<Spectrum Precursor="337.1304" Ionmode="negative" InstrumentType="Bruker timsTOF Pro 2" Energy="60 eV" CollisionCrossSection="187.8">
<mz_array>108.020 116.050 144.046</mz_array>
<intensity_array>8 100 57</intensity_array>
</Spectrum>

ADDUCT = [M-H]-
FORMULA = C18H18N4O3
SMILES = O=C(Nc1cnn(CC2CCCO2)c1)c1cc(O)nc2ccccc12
NAME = 2-hydroxy-N-{1-[(oxolan-2-yl)methyl]-1H-pyrazol-4-yl}quinoline-4-carboxamide
